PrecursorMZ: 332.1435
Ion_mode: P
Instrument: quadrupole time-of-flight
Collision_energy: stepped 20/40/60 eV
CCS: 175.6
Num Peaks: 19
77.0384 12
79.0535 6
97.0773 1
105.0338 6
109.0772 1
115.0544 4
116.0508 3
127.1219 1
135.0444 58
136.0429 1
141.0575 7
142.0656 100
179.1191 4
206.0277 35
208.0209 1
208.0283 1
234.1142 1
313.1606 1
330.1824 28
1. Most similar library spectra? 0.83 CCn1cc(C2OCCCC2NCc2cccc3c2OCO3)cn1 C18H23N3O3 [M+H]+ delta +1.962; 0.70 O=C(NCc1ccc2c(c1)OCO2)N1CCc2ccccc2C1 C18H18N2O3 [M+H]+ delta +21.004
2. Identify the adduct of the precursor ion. [M+H]+
3. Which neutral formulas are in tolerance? C8H23FN7O2PS (+2.0 ppm), C17H21N3O2S (+2.3 ppm), C14H17N7O3 (-9.3 ppm); 55 CHNOPSFCl formulas within 10 ppm
4. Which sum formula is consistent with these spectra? C17H21N3O2S
5. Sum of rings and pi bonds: 9
6. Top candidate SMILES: c1cc(CS(=O)(=O)N2CCN3CCCC3C2)c2ncccc2c1
7. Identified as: 8-({octahydropyrrolo[1,2-a]pyrazine-2-sulfonyl}methyl)quinoline
